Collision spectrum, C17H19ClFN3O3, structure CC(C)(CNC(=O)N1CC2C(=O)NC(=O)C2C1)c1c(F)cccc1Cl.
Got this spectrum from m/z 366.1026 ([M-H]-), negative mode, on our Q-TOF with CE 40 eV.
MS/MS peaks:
m/z 346.097; I=0.152 C17H17ClN3O3- / 139.051; I=1.000 C6H7N2O2- / 110.025; I=0.572 C5H4NO2- / 97.017; I=0.094.
Ion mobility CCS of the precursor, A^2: 175.3
